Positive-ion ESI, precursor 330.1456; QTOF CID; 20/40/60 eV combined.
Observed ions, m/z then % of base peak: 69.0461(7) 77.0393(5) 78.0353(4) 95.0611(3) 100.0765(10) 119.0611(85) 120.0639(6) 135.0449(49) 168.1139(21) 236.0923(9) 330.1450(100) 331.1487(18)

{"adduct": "[M+H]+", "fragments": "168.1139 C8H14N3O+, 135.0449 C8H7O2+, 119.0611 C7H7N2+", "formula": "C17H19N3O4", "groups": "amide, methoxy, benzene ring, pyrrolidine, imidazole", "smiles": "COC1CC(c2ncc[nH]2)N(C(=O)Cc2ccc3c(c2)OCO3)C1"}
